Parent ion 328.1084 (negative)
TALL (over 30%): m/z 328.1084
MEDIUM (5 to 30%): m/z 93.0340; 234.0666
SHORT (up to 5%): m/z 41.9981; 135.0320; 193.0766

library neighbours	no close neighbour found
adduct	[M-H]-
neutral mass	329.1164
formula	C20H15N3O2
fragments	234.0666 C14H8N3O-, 193.0766 C13H9N2-, 93.0340 C6H5O-
groups	amide; phenol; benzene ring; pyridine
smiles	O=C(NNc1c2ccccc2nc2ccccc12)c1ccc(O)cc1
instrument	Orbitrap ID-X
collision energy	20% (normalized)
